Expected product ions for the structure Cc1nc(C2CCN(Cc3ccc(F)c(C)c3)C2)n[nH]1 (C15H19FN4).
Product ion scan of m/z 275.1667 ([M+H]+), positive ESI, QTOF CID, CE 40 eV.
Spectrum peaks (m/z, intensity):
77.039[5]
84.056[4]
103.054[7]
123.061[100]
151.098[5]
